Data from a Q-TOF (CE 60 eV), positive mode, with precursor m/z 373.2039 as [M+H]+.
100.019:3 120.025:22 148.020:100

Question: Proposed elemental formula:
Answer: C20H25FN4O2
Question: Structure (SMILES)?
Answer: N#Cc1cc(C(=O)N2CCC(NC(=O)NC3CCCCC3)CC2)ccc1F
Question: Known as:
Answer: 3-[1-(3-cyano-4-fluorobenzoyl)piperidin-4-yl]-1-cyclohexylurea
